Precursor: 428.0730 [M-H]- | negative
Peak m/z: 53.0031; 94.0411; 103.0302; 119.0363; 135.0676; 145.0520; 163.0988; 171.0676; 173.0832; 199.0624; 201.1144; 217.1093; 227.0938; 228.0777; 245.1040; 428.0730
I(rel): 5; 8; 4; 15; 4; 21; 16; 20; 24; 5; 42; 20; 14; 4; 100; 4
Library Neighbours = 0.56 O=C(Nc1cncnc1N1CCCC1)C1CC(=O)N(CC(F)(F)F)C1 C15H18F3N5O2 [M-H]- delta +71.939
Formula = C19H20BrN5O2
Fragments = 245.1040 C12H13N4O2-; 201.1144 C11H13N4-; 173.0832 C9H9N4-
Smiles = O=C(Nc1cncnc1N1CCCC1)C1CC(=O)N(c2cccc(Br)c2)C1
Instrument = Orbitrap ID-X, MSn scans merged into one pseudo-MS2
Collision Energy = NCE 20/30/40/60 merged
